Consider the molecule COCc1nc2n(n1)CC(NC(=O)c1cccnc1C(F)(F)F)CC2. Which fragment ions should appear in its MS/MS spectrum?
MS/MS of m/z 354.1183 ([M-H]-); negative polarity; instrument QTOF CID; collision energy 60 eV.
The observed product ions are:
mass_to_charge = 146.0230, height = 100
mass_to_charge = 92.9957, height = 6
mass_to_charge = 106.0095, height = 2
